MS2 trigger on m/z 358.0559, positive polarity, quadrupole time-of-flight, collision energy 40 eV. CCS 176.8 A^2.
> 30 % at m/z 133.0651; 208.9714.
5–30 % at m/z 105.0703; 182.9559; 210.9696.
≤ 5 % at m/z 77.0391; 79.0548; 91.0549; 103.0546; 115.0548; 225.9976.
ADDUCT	[M+H]+
FORMULA	C17H16BrN3O
SMILES	OC1Cc2ccccc2C1NCc1cn2ccc(Br)cc2n1
